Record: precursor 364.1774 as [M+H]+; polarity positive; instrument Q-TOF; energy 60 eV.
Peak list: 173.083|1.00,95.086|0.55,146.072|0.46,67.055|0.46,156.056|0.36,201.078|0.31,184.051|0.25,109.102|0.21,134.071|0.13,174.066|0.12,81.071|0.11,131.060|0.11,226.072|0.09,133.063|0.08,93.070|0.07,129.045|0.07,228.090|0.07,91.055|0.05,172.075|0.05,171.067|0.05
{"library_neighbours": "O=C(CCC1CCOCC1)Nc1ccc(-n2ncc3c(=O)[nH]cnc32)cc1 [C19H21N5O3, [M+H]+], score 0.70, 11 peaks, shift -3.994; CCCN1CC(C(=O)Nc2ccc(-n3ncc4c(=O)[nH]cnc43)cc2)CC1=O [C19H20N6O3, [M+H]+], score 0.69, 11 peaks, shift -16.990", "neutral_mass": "363.1695", "formula": "C20H21N5O2", "precursor_ion": "C20H22N5O2+", "smiles": "O=c1[nH]cnc2c1cnn2-c1ccc(NC(=O)CC2CC3CCC2C3)cc1"}
